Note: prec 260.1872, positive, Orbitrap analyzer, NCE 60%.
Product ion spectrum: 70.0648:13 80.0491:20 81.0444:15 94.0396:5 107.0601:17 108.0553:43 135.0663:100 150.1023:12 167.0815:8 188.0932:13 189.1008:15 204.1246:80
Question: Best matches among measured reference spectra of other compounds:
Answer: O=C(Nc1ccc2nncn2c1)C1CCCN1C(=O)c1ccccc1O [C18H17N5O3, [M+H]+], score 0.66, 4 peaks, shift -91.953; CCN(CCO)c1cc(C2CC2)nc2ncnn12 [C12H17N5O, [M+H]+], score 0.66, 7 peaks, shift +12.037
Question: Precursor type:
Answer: [M+H]+
Question: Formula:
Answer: C14H21N5
Question: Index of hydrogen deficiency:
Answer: 7
Question: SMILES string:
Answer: CC(C)c1nccc(Nc2cnn(C(C)(C)C)c2)n1
